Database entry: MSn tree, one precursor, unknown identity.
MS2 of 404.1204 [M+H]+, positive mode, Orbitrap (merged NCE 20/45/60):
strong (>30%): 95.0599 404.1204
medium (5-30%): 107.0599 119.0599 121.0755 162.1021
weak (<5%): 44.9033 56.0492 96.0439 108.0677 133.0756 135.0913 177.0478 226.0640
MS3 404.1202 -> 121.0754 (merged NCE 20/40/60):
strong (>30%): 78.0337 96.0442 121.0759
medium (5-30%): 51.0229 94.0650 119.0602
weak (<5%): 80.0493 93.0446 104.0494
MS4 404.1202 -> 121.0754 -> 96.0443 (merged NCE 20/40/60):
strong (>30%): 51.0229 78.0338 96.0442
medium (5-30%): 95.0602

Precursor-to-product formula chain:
C18H22N5O2S2+ -(C11H13N3O2S2)-> C7H9N2+
Formula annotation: C18H21N5O2S2
What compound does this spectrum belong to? 1-{[4-(1-ETHYL-1H-PYRAZOL-5-YL)THIOPHEN-2-YL]SULFONYL}-4-(PYRIDIN-2-YL)PIPERAZINE
Structural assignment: s1cc(-c2ccnn2CC)cc1S(=O)(=O)N1CCN(c2ccccn2)CC1
